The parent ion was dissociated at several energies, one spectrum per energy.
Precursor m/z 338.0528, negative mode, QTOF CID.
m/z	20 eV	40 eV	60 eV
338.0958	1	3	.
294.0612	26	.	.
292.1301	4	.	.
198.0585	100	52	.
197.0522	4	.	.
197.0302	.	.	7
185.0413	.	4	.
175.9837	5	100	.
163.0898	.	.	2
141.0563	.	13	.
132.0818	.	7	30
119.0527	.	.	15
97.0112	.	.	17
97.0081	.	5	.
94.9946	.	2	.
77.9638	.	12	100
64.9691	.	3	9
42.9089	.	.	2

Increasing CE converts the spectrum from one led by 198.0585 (C9H12NO2S-) to one led by 77.9638 (NO2S-).
1. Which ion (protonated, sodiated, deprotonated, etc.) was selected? [M-H]-
2. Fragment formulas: 294.0612 C14H16NO2S2-; 198.0585 C9H12NO2S-; 175.9837 C5H6NO2S2-; 132.0818 C9H10N-; 97.0112 C5H5S-; 77.9638 NO2S-
3. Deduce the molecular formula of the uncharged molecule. C15H17NO4S2
4. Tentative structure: Cc1ccc(S(=O)(=O)NCCc2ccc(CC(=O)O)cc2)s1
